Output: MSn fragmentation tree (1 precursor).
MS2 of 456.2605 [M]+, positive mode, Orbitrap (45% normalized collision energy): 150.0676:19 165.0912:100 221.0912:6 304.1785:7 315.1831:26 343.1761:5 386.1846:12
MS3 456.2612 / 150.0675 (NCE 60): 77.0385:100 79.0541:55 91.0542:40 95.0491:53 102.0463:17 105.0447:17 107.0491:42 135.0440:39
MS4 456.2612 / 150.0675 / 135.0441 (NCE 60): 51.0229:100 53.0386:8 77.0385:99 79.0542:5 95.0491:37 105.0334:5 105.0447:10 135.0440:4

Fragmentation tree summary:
C24H34N5O4+, minus C15H24N5O2 gives C9H10O2+, minus CH3 gives C8H7O2+
1. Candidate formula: C24H34N5O4+
2. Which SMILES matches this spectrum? COc1ccc(CC[N+]2=C3N=C4C(C(=O)N(CCC(C)C)C(=O)N4C)N3CCC2)cc1OC
